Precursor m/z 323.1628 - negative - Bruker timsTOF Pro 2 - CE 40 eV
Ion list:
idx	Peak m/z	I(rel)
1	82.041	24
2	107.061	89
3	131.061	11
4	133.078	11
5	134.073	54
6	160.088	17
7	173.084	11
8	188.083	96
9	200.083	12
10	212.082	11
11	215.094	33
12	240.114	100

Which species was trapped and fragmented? [M-H]-
Mass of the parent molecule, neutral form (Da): 324.1699
Which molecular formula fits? C17H20N6O
Fragment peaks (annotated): 240.114 C14H14N3O-, 200.083 C11H10N3O-, 188.083 C10H10N3O-, 160.088 C9H10N3-, 134.073 C7H8N3-, 131.061 C8H7N2-, 107.061 C6H7N2-, 82.041 C3H4N3-
SMILES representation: n12cc(C)ccc1nc(CN1CCCCC1c1nnc[nH]1)cc2=O
